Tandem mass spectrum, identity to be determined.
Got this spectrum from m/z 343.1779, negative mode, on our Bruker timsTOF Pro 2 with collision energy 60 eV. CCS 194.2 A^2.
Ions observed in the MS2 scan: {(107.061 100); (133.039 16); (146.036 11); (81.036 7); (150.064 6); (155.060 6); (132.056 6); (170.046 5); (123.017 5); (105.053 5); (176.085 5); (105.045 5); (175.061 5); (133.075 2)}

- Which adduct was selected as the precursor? [M-H]-
- what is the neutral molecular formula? C18H24N4O3
- Best-matching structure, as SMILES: CCN1C(=O)CC(C(=O)NCc2ccc(C)o2)C1c1nccn1CC
